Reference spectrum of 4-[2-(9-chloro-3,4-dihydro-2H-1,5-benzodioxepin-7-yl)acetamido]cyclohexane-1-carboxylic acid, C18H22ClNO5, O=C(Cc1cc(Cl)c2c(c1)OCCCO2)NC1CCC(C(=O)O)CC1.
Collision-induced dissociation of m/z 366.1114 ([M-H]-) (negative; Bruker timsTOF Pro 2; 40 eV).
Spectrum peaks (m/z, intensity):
142.087 100 C7H12NO2-
155.998 8 C7H5ClO2-
167.026 24 C9H8ClO-
168.067 8 C8H10NO3-
